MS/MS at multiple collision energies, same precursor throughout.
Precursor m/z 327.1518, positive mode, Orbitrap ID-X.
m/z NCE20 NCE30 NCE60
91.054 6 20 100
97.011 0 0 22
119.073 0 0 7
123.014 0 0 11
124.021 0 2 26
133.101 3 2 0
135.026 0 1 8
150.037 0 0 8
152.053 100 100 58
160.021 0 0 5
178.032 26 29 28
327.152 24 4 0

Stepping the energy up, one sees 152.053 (C8H10NS+) lose its lead to 91.054 (C7H7+).
ADDUCT	[M+H]+
FORMULA	C19H22N2OS
NAME	4-ETHYL-N-(4-PHENYLBUTAN-2-YL)-4H-THIENO[3,2-B]PYRROLE-5-CARBOXAMIDE
SMILES	CCn1c(C(=O)NC(C)CCc2ccccc2)cc2sccc21
